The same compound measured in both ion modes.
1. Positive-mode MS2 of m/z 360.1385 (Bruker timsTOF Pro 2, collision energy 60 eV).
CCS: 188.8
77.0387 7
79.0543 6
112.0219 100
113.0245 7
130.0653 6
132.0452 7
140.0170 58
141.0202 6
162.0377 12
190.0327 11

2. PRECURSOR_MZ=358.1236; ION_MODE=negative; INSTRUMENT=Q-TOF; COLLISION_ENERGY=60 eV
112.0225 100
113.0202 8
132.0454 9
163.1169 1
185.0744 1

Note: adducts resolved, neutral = 359.1312 from 360.1385 as [M+H]+; 359.1309 from 358.1236 as [M-H]-.
formula: C18H21N3O3S
fragments: from the [M+H]+ precursor, 140.0170 C6H6NOS+; 132.0452 C8H6NO+; 130.0653 C9H8N+; 112.0219 C5H6NS+; 77.0387 C6H5+
smiles: CCc1ncc(C(=O)Nc2ccc(C)c(C(=O)N3CCOCC3)c2)s1
